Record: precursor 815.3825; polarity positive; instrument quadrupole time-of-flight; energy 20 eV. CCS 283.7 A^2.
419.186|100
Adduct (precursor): [2M+Na]+
Which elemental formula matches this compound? C22H25FN4O2
From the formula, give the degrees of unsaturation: 12
